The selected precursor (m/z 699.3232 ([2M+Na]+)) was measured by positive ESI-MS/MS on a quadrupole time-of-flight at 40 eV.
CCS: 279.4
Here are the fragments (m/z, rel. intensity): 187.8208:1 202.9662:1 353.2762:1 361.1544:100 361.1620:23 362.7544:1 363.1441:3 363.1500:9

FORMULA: C17H26N2O3S
